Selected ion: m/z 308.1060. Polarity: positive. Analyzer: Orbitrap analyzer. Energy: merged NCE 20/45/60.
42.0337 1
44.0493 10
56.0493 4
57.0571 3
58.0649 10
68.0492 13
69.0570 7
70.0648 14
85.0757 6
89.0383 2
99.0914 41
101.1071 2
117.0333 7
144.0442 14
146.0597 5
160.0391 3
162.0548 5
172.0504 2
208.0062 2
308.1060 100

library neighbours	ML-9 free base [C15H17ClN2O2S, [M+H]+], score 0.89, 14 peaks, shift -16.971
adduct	[M+H]+
neutral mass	307.0991
candidate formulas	C14H17N3O3S (-1.1 ppm), C10H21F3NO2PS (+1.5 ppm), C22H13NO (-3.2 ppm), C14H15ClFN5 (-4.2 ppm), C11H18FN3O4S (-4.8 ppm); 26 CHNOPSFCl formulas within 5 ppm
formula	C14H17N3O3S
rdbe	8
name	Hydroxyfasudil
smiles	O=c1[nH]ccc2c(S(=O)(=O)N3CCCNCC3)cccc12
